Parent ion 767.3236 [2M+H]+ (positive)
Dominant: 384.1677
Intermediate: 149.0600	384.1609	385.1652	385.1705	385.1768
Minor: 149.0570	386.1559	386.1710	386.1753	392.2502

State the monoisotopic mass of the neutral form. 383.1594. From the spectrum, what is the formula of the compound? C19H21N5O4. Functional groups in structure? amide, benzene ring, morpholine, pyrazole. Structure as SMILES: CCOc1ccc(C(=O)N2CCOCC2c2noc(-c3cnn(C)c3)n2)cc1. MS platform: Bruker timsTOF Pro 2. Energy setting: 20 eV. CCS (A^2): 280.2.
